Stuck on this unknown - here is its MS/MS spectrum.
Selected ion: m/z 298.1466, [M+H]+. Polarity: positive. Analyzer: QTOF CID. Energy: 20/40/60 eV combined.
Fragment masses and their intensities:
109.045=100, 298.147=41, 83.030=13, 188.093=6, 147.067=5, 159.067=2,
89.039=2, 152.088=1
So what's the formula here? C16H16FN5
SMILES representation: N#Cc1nccnc1N1CCN(Cc2cccc(F)c2)CC1
